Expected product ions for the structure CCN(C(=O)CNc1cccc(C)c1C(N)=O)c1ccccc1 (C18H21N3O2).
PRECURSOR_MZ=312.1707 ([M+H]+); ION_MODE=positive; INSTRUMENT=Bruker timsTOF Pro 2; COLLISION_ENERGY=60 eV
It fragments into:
65.038 8%
77.039 29% "C6H5+"
90.048 9% "C7H6+"
91.054 95% "C7H7+"
104.050 53% "C7H6N+"
105.070 15% "C8H9+"
115.055 8%
116.050 7% "C8H6N+"
117.058 100% "C8H7N+"
119.048 7% "C8H7O+"
120.044 8% "C7H6NO+"
132.045 96% "C8H6NO+"
132.082 7% "C9H10N+"
145.053 11% "C9H7NO+"
146.060 30% "C9H8NO+"
160.077 20% "C10H10NO+"
